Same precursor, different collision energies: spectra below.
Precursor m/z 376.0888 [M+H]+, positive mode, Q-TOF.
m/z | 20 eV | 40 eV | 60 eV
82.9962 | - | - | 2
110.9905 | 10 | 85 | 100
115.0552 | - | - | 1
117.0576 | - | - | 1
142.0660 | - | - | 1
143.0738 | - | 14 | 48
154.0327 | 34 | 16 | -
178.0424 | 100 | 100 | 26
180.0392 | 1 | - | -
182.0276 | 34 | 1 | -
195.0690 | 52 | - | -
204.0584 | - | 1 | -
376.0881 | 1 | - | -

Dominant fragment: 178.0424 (C10H9ClN+) at low energy, 110.9905 (C5H3OS+) at high energy.
1. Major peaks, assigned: 195.0690 C10H12ClN2+, 182.0276 C8H8NO2S+, 178.0424 C10H9ClN+, 154.0327 C7H8NOS+, 143.0738 C10H9N+, 110.9905 C5H3OS+
2. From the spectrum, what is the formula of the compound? C18H18ClN3O2S
3. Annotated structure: CC(NC(=O)c1cccs1)C(=O)NCCc1c[nH]c2ccc(Cl)cc12
4. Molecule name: N-[2-(5-chloro-1H-indol-3-yl)ethyl]-2-[(thiophen-2-yl)formamido]propanamide
